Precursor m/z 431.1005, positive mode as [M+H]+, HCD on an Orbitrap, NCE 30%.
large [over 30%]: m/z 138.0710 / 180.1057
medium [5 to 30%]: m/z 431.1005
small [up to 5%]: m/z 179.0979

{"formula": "C22H20ClFN2O2S", "groups": "aniline nitrogen, sulfonamide, benzene ring, piperazine, aryl fluoride, aryl chloride", "smiles": "O=S(=O)(c1ccc(-c2ccc(Cl)cc2)cc1)N1CCN(c2ccccc2F)CC1"}
